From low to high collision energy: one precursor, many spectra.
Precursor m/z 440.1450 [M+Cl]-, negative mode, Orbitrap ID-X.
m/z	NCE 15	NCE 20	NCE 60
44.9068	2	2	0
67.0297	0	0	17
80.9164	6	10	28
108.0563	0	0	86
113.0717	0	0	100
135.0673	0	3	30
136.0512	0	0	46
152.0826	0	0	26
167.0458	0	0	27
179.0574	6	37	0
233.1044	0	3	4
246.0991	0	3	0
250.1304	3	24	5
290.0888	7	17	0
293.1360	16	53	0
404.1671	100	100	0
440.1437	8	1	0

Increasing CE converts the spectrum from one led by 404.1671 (C17H22N7O5-) to one led by 113.0717 (C5H9N2O-).
{"fragments": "404.1671 C17H22N7O5-, 293.1360 C12H17N6O3-, 290.0888 C12H12N5O4-, 250.1304 C11H16N5O2-, 179.0574 C7H7N4O2-, 152.0826 C7H10N3O-, 136.0512 C6H6N3O-, 135.0673 C6H7N4-", "formula": "C17H23N7O5", "class": "Carboxylic acids and derivatives / Amino acids, peptides, and analogues", "smiles": "CN1C(=O)CC(C(=O)NC(Cc2cnc[nH]2)C(=O)N2CCCC2C(N)=O)NC1=O", "name": "Taltirelin"}
